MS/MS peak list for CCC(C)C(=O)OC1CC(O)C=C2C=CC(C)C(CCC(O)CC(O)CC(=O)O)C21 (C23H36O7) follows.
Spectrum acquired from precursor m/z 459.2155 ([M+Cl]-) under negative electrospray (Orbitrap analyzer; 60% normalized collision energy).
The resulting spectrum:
strong (>30%): 59.013 101.060
medium (5-30%): 44.998 85.029
